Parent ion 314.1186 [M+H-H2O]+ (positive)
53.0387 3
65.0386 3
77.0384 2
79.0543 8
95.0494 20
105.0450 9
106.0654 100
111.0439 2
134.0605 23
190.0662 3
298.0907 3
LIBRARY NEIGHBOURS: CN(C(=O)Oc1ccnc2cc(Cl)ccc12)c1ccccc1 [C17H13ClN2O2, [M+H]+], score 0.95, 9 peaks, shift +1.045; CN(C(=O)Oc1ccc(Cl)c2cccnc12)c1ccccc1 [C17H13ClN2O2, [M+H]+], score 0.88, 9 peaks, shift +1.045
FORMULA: C21H17NO3
DIAGNOSTIC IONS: 77.0384 = phenyl
GROUPS: carboxylic acid, amide, benzene ring
SMILES: CN(C(=O)c1ccccc1-c1ccccc1C(=O)O)c1ccccc1
INSTRUMENT: Orbitrap ID-X
COLLISION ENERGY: NCE 60%
